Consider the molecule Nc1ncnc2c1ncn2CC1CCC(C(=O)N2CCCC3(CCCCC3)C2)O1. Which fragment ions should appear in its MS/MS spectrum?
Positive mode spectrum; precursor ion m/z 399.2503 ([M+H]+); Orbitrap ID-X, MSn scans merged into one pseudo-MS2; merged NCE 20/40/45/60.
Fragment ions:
55.054, 0.072 "C4H7+" / 67.054, 0.068 "C5H7+" / 81.070, 0.137 "C6H9+" / 95.085, 0.198 "C7H11+" / 119.035, 0.075 "C5H3N4+" / 136.062, 0.426 "C5H6N5+" / 154.159, 0.113 "C10H20N+" / 174.078, 0.199 "C8H8N5+" / 180.138, 0.165 "C11H18NO+" / 218.104, 0.356 "C10H12N5O+" / 264.196, 1.000 "C16H26NO2+" / 399.250, 0.331 "C21H31N6O2+"
